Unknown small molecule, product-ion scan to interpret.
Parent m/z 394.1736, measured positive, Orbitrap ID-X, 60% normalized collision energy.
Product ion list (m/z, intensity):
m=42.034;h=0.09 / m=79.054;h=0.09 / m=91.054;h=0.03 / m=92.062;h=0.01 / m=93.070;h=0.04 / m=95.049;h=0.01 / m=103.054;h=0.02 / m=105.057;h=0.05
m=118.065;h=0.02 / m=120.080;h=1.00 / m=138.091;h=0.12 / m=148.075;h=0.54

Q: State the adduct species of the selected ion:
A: [M+H]+
Q: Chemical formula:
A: C20H22F3N3O2
Q: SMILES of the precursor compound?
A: C1(COc2cccc(C(F)(F)F)n2)CCN(C(=O)c2cccc(N(C)C)c2)C1
